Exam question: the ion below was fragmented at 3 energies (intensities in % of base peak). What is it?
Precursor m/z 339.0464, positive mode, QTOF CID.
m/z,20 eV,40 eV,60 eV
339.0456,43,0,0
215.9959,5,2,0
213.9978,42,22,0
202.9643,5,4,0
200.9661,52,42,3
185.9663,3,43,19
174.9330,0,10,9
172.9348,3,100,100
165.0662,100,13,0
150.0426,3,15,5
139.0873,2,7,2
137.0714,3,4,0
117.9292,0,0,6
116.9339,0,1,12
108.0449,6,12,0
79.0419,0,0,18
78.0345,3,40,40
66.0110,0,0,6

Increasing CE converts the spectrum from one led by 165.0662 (C8H9N2O2+) to one led by 172.9348 (C4H2BrN2O+).
- Which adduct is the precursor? [M+H]+
- Which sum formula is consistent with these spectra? C13H15BrN4O2
- Structure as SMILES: CCn1ncc(Br)c1C(=O)N(C)c1ncccc1OC
- Which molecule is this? 4-bromo-1-ethyl-N-(3-methoxypyridin-2-yl)-N-methyl-1H-pyrazole-5-carboxamide
